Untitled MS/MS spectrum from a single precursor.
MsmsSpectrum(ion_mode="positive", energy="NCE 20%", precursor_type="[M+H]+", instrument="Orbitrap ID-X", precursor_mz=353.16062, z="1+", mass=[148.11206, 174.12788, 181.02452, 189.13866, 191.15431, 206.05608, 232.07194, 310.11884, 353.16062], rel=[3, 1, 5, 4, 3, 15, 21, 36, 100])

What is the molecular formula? C19H20N4O3. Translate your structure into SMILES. Cc1c(C)cccc1N1CCN(C(=O)c2ccc3oc(=O)[nH]c3n2)CC1. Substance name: 5-[4-(2,3-dimethylphenyl)piperazine-1-carbonyl]-2H,3H-[1,3]oxazolo[4,5-b]pyridin-2-one.
